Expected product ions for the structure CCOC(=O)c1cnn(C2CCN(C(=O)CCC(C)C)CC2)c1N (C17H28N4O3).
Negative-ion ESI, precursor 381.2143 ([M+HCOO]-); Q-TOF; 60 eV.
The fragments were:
<mz>108.0193 154.0612 114.0916 66.0001</mz>
<y>100 34 21 8</y>
